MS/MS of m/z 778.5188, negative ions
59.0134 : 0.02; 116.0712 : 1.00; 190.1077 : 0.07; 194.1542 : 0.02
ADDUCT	[M+HCOO]-
FORMULA	C41H71N3O8
CLASS	Organic oxygen compounds > Organooxygen compounds
SMILES	CCC1OC(=O)CC(O)C(C)C(OC2OC(C)C(O)C(N(C)C)C2O)C(CCN2CCCCC2)CC(C)C(=O)C=CC(C)=CC1CN1CCCCC1
NAME	Tildipirosin
INSTRUMENT	Orbitrap ID-X
COLLISION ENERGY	NCE 20
